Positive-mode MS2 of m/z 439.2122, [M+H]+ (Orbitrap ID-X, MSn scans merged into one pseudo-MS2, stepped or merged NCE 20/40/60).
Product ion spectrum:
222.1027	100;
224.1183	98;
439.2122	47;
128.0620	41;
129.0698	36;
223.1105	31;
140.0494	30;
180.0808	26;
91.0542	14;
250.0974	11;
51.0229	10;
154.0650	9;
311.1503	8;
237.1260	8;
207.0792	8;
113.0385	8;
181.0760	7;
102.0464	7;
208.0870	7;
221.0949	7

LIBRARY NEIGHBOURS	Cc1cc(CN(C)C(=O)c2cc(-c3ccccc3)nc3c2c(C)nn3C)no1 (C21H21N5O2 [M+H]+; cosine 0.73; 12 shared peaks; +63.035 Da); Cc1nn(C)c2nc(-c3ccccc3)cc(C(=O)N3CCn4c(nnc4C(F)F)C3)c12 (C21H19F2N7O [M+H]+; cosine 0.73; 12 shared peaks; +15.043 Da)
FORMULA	C27H26N4O2
SMILES	Cc1nn(C)c2nc(-c3ccccc3)cc(C(=O)N3CCOC4(CCc5ccccc54)C3)c12
